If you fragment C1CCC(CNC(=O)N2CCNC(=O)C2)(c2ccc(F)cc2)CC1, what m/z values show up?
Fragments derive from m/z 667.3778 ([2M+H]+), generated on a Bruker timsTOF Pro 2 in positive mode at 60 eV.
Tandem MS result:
[<p m="73.0761" h="47"/>;<p m="99.0547" h="64"/>;<p m="123.0604" h="27"/>;<p m="139.0558" h="22"/>;<p m="144.0771" h="100"/>;<p m="144.0822" h="16"/>;<p m="174.0904" h="16"/>]
CCS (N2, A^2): 253.1
